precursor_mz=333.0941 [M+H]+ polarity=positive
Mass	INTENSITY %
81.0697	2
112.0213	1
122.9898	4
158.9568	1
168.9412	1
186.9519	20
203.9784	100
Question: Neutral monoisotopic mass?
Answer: 332.0864
Question: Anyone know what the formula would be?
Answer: C13H20N2O4S2
Question: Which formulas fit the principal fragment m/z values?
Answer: 203.9784 C6H6NO3S2+; 186.9519 C6H3O3S2+; 122.9898 C6H3OS+
Question: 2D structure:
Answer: Cc1cc(S(N)(=O)=O)sc1C(=O)N(C)CC1CCCOC1
Question: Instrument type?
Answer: Orbitrap ID-X
Question: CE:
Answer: NCE 45
